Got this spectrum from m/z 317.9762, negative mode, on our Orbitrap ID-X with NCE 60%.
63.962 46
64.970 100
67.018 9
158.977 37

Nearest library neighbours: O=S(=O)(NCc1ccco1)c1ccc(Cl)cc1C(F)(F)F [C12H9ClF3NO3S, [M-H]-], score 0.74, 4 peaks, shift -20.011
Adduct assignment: [M-H]-
State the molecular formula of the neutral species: C12H11Cl2NO3S
Formula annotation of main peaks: 67.018 C4H3O-, 64.970 HO2S-, 63.962 O2S-
rdbe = 7
Contained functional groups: sulfonamide; benzene ring; furan; aryl chloride
Putative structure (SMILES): Cc1cc(Cl)c(Cl)cc1S(=O)(=O)NCc1ccco1
